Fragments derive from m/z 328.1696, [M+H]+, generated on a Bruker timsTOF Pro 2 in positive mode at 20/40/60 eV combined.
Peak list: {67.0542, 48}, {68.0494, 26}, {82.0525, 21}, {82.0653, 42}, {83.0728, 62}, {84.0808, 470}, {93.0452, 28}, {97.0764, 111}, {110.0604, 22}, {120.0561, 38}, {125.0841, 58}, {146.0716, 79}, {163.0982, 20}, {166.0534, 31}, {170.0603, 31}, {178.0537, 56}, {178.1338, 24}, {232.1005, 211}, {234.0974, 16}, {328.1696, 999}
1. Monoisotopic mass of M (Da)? 327.1617
2. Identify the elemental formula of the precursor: C15H26N3O3S+
3. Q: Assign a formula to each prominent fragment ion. 232.1005 C10H18NO3S+; 178.0537 C6H12NO3S+; 146.0716 C8H8N3+; 125.0841 C7H11NO+; 97.0764 C5H9N2+; 84.0808 C5H10N+; 83.0728 C5H9N+; 67.0542 C5H7+
4. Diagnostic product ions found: 84.0808 = tetrahydropyridinium (piperidine type)
5. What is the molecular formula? C15H25N3O3S
6. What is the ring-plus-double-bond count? 5
7. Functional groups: amide; piperidine; imidazole
8. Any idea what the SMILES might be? S(=O)(=O)(CCC)CC(=O)N1CCCC(n2ccnc2CC)C1
9. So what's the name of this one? 1-[3-(2-ethyl-1H-imidazol-1-yl)piperidin-1-yl]-2-(propane-1-sulfonyl)ethan-1-one
